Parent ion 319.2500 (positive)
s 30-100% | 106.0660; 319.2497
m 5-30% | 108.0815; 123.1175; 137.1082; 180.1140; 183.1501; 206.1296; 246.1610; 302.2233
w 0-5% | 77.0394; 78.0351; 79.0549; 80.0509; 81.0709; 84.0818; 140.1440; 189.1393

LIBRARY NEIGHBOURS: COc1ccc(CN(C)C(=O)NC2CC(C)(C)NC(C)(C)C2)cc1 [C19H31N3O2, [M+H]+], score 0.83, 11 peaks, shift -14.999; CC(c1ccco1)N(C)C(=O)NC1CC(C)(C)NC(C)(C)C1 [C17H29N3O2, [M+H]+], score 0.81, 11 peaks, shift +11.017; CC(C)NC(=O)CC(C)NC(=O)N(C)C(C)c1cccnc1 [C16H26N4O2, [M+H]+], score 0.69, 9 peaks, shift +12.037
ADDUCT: [M+H]+
NEUTRAL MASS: 318.2420
CANDIDATE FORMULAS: C18H30N4O (+2.4 ppm), C18H38S2 (+3.9 ppm), C15H34N4OS (-8.2 ppm); 8 CHNOPSFCl formulas within 10 ppm
FORMULA: C18H30N4O
PRECURSOR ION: C18H31N4O+
FRAGMENTS: 246.1610 C14H20N3O+; 180.1140 C9H14N3O+; 137.1082 C8H13N2+; 123.1175 C9H15+; 106.0660 C7H8N+
SMILES: CC(c1cccnc1)N(C)C(=O)NC1CC(C)(C)NC(C)(C)C1
INSTRUMENT: Bruker timsTOF Pro 2
COLLISION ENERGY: 20/40/60 eV combined
CCS: 178.0
